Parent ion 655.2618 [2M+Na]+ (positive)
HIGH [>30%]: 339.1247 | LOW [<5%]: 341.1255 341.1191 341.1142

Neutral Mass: 316.1358
Formula: C16H20N4OS
Instrument: Bruker timsTOF Pro 2
Collision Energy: 20 eV
Ccs: 246.0
